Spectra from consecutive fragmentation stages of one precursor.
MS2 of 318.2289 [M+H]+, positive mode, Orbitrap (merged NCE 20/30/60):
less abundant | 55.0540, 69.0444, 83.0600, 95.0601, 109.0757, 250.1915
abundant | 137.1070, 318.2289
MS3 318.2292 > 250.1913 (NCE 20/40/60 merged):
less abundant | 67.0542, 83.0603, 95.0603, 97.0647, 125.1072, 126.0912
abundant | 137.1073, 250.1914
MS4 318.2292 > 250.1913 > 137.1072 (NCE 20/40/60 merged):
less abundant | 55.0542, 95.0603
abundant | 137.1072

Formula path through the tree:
C17H28N5O+ -(C3H4N2)-> C14H24N3O+ -(C6H11NO)-> C8H13N2+
Write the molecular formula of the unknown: C17H27N5O. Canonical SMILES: CC(C)c1cnn(C)c1CNC1CC(Cn2ccnc2)CC1O.
